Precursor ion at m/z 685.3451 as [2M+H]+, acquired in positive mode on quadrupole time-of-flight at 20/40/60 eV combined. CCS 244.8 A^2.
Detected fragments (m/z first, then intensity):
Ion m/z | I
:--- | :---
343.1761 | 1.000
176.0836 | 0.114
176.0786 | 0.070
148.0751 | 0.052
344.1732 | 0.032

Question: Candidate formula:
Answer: C18H22N4O3
Question: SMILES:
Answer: c1(N(C)C(=O)c2ccc(N3CCCC3)nn2)ccc(OC)c(OC)c1
